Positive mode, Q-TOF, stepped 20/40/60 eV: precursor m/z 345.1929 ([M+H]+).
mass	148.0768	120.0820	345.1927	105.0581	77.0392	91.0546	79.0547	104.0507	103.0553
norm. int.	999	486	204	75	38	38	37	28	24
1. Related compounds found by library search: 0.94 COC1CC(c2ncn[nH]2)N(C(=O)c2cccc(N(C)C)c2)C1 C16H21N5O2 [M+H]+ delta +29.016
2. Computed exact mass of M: 344.1848
3. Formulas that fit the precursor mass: C18H24N4O3 (+2.3 ppm), C18H32O2S2 (+3.6 ppm), C10H28N6O5S (+4.2 ppm), C11H29N4O6P (+9.2 ppm); 41 CHNOPSFCl formulas within 10 ppm
4. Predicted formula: C18H24N4O3
5. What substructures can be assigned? amide; aniline nitrogen; benzene ring; morpholine
6. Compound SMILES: CC(C)c1nnc(C2CN(C(=O)c3cccc(N(C)C)c3)CCO2)o1
